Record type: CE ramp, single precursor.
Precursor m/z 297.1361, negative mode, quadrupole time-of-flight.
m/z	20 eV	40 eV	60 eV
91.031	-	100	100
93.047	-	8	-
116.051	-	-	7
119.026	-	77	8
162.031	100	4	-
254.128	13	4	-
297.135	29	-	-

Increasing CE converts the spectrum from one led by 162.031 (C7H4N3O2-) to one led by 91.031 (C5H3N2-).
Adduct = [M-H]-
Formula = C16H18N4O2
Smiles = Cc1ccc(CN(C)C(=O)Nc2cccc(C(N)=O)n2)cc1
